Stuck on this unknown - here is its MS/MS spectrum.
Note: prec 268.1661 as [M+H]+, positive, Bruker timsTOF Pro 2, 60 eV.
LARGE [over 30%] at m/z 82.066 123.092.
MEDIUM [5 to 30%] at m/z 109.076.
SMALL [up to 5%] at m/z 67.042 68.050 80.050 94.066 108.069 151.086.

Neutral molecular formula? C13H21N3O3
Annotation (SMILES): COCC1(O)CN(C(=O)Cc2c(C)nn(C)c2C)C1
